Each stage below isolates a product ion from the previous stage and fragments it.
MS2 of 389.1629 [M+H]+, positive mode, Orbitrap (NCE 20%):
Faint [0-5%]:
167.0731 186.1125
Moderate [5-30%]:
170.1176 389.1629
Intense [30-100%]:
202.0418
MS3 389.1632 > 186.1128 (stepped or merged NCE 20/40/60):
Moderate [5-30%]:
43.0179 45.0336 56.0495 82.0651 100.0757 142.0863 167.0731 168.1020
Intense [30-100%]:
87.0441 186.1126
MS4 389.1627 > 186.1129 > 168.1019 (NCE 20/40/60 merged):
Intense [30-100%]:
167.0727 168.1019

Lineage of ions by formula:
C21H26ClN2O3+ -(C12H10ClN)-> C9H16NO3+ -(H2O)-> C9H14NO2+
Neutral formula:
C21H25ClN2O3
What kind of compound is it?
Benzylethers
Proposed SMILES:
O=C(O)CCCN1CCC(OC(c2ccc(Cl)cc2)c2ccccn2)CC1
What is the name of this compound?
Bepotastine
